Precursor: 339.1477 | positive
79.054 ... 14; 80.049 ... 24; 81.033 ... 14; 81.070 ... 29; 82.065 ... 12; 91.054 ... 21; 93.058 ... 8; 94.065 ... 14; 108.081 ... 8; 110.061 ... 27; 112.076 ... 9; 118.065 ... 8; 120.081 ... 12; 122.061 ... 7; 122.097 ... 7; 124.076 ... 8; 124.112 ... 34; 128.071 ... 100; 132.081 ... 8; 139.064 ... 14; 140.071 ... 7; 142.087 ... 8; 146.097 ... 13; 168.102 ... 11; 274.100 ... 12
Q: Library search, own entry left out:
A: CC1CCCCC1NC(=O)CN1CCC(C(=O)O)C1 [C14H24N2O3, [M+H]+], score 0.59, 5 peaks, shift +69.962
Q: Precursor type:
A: [M+H]+
Q: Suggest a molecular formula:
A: C17H23ClN2O3
Q: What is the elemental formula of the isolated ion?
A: C17H24ClN2O3+
Q: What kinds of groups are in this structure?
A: lactam; alcohol; tertiary amine; benzene ring; piperidine; aryl chloride
Q: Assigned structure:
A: O(CCN1CCC2(CC1)CC(O)CNC2=O)c1cccc(Cl)c1
Q: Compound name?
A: 9-[2-(3-chlorophenoxy)ethyl]-4-hydroxy-2,9-diazaspiro[5.5]undecan-1-one
Q: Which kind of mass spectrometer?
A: Bruker timsTOF Pro 2
Q: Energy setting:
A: 60 eV
Q: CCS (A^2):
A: 181.6
